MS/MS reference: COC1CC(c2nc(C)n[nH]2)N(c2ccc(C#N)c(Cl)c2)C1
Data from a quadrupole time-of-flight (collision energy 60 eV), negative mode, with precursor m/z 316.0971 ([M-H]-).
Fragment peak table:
**High [30-100%]** 115.0296 [C7H3N2-]; 151.0065 [C7H4ClN2-]
**Mid [5-30%]** 88.0186 [C6H2N-]; 108.0562 [C5H6N3-]; 120.0565 [C6H6N3-]; 122.0713 [C6H8N3-]
**Low [0-5%]** 92.0503; 121.0645; 140.0253; 201.0198
